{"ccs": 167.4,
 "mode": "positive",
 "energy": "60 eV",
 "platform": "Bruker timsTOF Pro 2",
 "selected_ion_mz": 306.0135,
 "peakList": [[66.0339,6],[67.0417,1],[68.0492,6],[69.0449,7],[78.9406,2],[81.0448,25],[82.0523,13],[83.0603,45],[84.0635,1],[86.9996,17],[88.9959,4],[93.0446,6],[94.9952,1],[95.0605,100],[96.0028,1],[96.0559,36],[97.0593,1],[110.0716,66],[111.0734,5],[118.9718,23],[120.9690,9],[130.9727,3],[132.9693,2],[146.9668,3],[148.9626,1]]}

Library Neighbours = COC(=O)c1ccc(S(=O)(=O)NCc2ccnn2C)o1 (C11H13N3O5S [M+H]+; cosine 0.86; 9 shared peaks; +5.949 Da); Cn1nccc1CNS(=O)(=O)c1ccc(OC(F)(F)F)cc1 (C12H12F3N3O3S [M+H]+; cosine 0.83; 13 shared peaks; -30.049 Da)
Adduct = [M+H]+
Neutral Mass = 305.0059
Formula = C10H12ClN3O2S2
Smiles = Cc1cc(S(=O)(=O)NCc2ccnn2C)sc1Cl
Name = 5-chloro-4-methyl-N-[(1-methyl-1H-pyrazol-5-yl)methyl]thiophene-2-sulfonamide
